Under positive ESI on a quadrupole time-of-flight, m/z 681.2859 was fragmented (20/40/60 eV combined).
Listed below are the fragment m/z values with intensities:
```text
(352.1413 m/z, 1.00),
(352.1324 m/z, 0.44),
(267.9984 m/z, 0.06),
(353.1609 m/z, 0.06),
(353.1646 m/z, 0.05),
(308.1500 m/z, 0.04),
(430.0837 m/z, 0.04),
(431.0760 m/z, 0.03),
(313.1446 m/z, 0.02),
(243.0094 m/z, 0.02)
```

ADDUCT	[2M+Na]+
NEUTRAL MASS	329.1488
FORMULA	C16H19N5O3
